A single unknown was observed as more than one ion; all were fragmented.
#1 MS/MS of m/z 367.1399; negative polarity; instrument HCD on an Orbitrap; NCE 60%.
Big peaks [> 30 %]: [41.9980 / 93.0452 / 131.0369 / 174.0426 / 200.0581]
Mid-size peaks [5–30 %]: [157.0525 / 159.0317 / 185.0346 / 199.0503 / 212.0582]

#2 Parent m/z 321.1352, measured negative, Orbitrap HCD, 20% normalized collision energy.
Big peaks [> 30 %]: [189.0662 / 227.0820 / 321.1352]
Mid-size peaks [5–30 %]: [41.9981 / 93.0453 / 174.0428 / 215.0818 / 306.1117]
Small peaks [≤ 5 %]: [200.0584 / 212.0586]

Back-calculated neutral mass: 322.1417 from 367.1399 as [M+HCOO]-, 322.1425 from 321.1352 as [M-H]-.
1. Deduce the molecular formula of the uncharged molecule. C18H18N4O2
2. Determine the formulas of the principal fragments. from the [M+HCOO]- precursor, 200.0581 C11H8N2O2-, 199.0503 C11H7N2O2-, 174.0426 C9H6N2O2-, 93.0452 C5H5N2-, 41.9980 CNO-
3. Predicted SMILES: COc1ccc2cc(C(=O)NC3CN(c4ccccn4)C3)[nH]c2c1
